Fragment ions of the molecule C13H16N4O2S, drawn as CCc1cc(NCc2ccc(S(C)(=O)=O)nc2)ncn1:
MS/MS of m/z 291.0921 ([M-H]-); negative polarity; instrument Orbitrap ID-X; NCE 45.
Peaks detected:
63.9619 = 28
78.9853 = 100
109.0113 = 23
156.0120 = 39
164.0267 = 37
